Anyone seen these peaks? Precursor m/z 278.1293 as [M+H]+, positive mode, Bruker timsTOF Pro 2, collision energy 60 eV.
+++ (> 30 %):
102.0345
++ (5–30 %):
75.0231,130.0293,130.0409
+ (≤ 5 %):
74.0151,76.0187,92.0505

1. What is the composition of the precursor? C17H16N3O+
2. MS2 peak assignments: 130.0293 C8H4NO+; 102.0345 C7H4N+; 76.0187 C5H2N+; 75.0231 C6H3+; 74.0151 C6H2+
3. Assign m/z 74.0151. C6H2+
4. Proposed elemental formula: C17H15N3O
5. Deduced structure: N#Cc1cccc(C(=O)N(Cc2ccccn2)C2CC2)c1
